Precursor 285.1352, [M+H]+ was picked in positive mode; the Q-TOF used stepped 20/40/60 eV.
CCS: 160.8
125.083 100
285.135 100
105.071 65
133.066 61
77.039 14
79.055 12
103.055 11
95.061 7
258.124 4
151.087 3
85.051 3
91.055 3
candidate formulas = C15H16N4O2 (+2.1 ppm), C15H24OS2 (+3.8 ppm), C8H13FN10O (+7.5 ppm); 25 CHNOPSFCl formulas within 10 ppm
formula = C15H16N4O2
fragments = 133.066 C9H9O+, 125.083 C5H9N4+, 105.071 C8H9+, 103.055 C8H7+, 85.051 C2H5N4+, 79.055 C6H7+, 77.039 C6H5+
groups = amide; benzene ring
smiles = O=C(Nc1nncn1C1CC1)C1CCOc2ccccc21
